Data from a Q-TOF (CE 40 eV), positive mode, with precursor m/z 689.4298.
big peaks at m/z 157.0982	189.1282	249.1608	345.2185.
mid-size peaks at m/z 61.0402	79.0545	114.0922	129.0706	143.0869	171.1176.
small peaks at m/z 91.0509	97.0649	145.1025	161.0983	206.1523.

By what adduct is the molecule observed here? [2M+H]+
Which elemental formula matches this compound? C20H28N2O3
How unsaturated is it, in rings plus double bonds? 8
Predicted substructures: alcohol; urea; benzene ring
Any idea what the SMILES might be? O=C(NC1C=CC(CO)C1)NC(CC1CCOCC1)c1ccccc1
